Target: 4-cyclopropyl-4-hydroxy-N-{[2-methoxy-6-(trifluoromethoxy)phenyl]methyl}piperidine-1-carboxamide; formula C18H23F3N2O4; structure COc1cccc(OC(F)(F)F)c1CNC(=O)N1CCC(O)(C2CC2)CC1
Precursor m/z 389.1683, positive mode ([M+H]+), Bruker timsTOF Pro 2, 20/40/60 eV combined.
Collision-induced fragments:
91.0550:8 107.0859:7[C8H11+] 109.0456:28 124.1129:6[C8H14N+] 150.0921:7 205.0480:100[C9H8F3O2+] 277.0805:6[C11H12F3N2O3+] 371.1584:90[C18H22F3N2O3+]
